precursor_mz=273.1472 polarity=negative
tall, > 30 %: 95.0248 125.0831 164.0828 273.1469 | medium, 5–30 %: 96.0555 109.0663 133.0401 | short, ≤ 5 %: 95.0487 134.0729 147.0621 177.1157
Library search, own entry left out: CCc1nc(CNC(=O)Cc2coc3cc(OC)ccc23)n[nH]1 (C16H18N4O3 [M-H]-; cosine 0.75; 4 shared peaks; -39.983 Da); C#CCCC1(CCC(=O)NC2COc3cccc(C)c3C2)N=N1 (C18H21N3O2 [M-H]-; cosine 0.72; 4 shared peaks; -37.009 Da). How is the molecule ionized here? [M-H]-. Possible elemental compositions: C13H18N6O (+1.0 ppm), C13H26N2S2 (+2.7 ppm), C7H20F2N6O3 (-7.4 ppm), C17H22O3 (-8.8 ppm); 14 CHNOPSFCl formulas within 10 ppm. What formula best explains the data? C13H18N6O. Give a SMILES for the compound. CCc1nc(CN2CCCC2c2ccc(O)nn2)n[nH]1. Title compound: 6-{1-[(5-ethyl-1H-1,2,4-triazol-3-yl)methyl]pyrrolidin-2-yl}pyridazin-3-ol. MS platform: Bruker timsTOF Pro 2. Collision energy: stepped 20/40/60 eV. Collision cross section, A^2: 167.8.
